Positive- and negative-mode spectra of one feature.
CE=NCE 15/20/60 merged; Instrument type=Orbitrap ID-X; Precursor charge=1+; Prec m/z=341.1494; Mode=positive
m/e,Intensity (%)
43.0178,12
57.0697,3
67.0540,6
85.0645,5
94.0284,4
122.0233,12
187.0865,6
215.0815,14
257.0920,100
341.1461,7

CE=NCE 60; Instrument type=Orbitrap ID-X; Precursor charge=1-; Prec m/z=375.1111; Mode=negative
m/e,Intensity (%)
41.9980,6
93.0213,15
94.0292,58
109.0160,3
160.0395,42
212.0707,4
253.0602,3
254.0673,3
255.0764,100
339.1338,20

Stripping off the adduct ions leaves 340.1421 from 341.1494 as [M+H]+, 340.1417 from 375.1111 as [M+Cl]-.
Q: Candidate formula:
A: C19H20N2O4
Q: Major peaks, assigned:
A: from the [M+Cl]- precursor, 339.1338 C19H19N2O4-, 255.0764 C14H11N2O3-, 160.0395 C9H6NO2-, 94.0292 C5H4NO-, 41.9980 CNO-
Q: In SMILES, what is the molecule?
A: CC(=O)c1ccc(NC(=O)c2ccnc(OC3CCOCC3)c2)cc1
